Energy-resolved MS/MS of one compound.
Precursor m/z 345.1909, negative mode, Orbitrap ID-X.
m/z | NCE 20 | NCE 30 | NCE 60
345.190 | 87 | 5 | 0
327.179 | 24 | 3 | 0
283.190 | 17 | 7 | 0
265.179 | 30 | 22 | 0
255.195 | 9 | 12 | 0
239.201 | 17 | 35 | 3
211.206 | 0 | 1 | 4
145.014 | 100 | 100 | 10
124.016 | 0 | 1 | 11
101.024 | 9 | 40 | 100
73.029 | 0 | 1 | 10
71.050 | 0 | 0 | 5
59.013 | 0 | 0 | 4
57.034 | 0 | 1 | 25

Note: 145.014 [C5H5O5-] is the top peak at low CE, replaced by 101.024 [C4H5O3-] once the energy is high.
Adduct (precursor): [M-H]-
Assign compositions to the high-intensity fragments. 327.179 C17H27O6-, 283.190 C16H27O4-, 265.179 C16H25O3-, 255.195 C15H27O3-, 239.201 C15H27O2-, 145.014 C5H5O5-, 124.016 C6H4O3-, 101.024 C4H5O3-
Which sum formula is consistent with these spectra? C17H30O7
Compound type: Organic acids and derivatives > Carboxylic acids and derivatives > Tricarboxylic acids and derivatives
Where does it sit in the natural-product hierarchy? Fatty acids > Fatty Acids and Conjugates
What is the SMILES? CCCCCCCCCCC(C(=O)O)C(O)(CCC(=O)O)C(=O)O
State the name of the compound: (3S,4S)-3-hydroxytetradecane-1,3,4-tricarboxylic acid
